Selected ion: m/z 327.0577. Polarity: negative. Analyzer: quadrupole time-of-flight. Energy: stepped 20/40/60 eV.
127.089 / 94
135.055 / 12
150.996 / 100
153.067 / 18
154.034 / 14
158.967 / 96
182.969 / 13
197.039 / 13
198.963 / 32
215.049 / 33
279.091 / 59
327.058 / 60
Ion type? [M-H]-. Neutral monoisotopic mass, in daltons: 328.0648. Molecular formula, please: C14H17ClN2O3S. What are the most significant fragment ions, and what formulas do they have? 215.049 C8H11N2O3S-, 198.963 C8H4ClO2S-, 158.967 C6H4ClOS-, 153.067 C7H9N2O2-, 127.089 C6H11N2O-. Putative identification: 1-[2-(3-chlorobenzenesulfinyl)acetyl]piperidine-3-carboxamide. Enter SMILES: NC(=O)C1CCCN(C(=O)CS(=O)c2cccc(Cl)c2)C1.
